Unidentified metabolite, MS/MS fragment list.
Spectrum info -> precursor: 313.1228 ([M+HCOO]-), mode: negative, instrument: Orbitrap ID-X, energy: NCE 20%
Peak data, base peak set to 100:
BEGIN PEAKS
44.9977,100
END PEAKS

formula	C13H20N2O2S
smiles	Cc1ccsc1CNC(=O)NCC1CCOCC1
